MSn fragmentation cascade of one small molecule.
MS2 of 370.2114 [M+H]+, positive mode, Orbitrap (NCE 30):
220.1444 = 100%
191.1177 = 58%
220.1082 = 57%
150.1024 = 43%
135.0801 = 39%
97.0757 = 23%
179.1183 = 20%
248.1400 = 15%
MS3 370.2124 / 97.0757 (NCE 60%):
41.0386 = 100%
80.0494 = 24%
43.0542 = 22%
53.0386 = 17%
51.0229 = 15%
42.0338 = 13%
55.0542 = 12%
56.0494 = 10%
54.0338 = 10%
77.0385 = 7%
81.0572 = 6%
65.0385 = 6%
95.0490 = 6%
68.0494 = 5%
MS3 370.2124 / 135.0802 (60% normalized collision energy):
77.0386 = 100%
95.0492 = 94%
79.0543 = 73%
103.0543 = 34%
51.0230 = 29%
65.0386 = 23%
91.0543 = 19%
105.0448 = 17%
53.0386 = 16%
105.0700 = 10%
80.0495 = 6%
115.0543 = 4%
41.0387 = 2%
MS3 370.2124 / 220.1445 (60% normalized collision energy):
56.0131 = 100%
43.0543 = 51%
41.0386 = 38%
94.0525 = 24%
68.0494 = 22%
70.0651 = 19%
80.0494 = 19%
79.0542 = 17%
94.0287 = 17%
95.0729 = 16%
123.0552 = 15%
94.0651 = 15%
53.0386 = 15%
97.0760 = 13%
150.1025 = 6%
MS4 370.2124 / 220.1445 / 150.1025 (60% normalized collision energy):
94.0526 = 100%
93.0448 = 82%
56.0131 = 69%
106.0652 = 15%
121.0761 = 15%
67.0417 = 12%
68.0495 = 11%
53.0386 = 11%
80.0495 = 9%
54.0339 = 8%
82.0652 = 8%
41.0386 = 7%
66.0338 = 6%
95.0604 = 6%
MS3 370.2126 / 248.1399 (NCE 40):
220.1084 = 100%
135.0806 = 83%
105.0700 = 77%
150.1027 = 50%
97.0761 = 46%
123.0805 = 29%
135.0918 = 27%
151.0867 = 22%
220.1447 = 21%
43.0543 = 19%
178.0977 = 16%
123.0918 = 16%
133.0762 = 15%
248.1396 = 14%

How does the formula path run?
C21H28N3O3+, minus C16H19NO3 gives C5H9N2+
C21H28N3O3+, minus C12H17N3O2 gives C9H11O+
C21H28N3O3+, minus C9H10O2 gives C12H18N3O+, minus C4H6O gives C8H12N3+
C21H28N3O3+, minus C8H10O gives C13H18N3O2+
FORMULA	C21H27N3O3
SMILES	Cc1ccc(C)c(OCC(=O)N2CCC3CCC32c2nnc(C(C)C)o2)c1
